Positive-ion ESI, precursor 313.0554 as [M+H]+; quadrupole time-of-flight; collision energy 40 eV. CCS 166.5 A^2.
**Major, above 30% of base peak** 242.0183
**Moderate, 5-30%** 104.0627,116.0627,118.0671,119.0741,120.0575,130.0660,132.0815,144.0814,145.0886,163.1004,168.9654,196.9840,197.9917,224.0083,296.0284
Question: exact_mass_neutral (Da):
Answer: 312.0473
Question: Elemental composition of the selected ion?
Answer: C13H18BrN2O2+
Question: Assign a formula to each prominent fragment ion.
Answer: 296.0284 C13H15BrNO2+, 242.0183 C10H13BrNO+, 224.0083 C10H11BrN+, 197.9917 C8H9BrN+, 130.0660 C9H8N+
Question: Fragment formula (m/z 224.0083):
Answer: C10H11BrN+
Question: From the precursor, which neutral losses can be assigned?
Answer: H3N (ammonia) to 296.0284
Question: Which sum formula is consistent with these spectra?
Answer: C13H17BrN2O2
Question: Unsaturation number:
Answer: 6
Question: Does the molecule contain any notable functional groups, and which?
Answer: amide, primary amine, benzene ring, morpholine, aryl bromide
Question: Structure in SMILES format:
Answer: O=C(CCN)N1CCOC(c2ccccc2Br)C1
